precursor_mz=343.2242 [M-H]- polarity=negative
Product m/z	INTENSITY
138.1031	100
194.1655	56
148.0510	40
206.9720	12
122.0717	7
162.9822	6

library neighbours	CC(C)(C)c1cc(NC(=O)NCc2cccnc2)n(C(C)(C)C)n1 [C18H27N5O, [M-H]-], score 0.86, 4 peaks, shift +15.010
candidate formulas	C18H28N6O (-2.9 ppm), C20H37ClS (+3.0 ppm), C10H30ClFN10 (-3.7 ppm); 9 CHNOPSFCl formulas within 5 ppm
formula	C18H28N6O
smiles	Cc1nccc(CNC(=O)Nc2cc(C(C)(C)C)nn2C(C)(C)C)n1
instrument	Orbitrap ID-X
collision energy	30% (normalized)
